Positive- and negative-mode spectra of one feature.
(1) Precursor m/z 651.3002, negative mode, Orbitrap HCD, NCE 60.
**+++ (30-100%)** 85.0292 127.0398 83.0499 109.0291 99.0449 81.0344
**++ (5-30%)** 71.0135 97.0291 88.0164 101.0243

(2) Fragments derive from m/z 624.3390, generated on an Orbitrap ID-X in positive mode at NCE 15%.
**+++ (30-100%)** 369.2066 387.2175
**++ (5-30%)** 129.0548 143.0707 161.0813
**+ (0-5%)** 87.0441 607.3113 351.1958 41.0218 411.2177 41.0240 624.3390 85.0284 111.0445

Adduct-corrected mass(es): 606.3020 from 651.3002 as [M+HCOO]-, 606.3052 from 624.3390 as [M+NH4]+.
FORMULA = C32H46O11
FRAGMENTS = from the [M+NH4]+ precursor, 387.2175 C23H31O5+; 369.2066 C23H29O4+; 161.0813 C7H13O4+; 143.0707 C7H11O3+; 129.0548 C6H9O3+
SMILES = COC1C(O)C(C)OC(OC2C=C3C(OC(C)=O)CC4(O)C(CCC5(C)C(C6=CC(=O)OC6)CCC54O)C3(C)CC2)C1O
